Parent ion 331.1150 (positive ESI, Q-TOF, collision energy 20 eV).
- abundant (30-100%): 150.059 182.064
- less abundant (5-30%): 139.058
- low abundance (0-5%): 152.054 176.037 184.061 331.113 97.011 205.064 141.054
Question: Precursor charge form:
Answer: [M+H]+
Question: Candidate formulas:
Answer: C14H22N2O3S2 (+1.6 ppm), C16H20F2O3S (-7.3 ppm), C12H13F3N6O2 (+7.6 ppm), C10H20ClFN4O5 (-8.8 ppm); 70 CHNOPSFCl formulas within 10 ppm
Question: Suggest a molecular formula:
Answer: C14H22N2O3S2
Question: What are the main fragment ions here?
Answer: 182.064 C9H12NOS+, 176.037 C6H10NO3S+, 152.054 C8H10NS+, 150.059 C5H12NO2S+, 139.058 C8H11S+
Question: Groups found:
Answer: sulfone, urea, thiophene
Question: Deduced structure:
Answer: CC1CN(C(=O)NCC(C)(C)c2cccs2)CCS1(=O)=O
Question: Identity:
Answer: 2-methyl-N-[2-methyl-2-(thiophen-2-yl)propyl]-1,1-dioxo-1lambda6-thiomorpholine-4-carboxamide
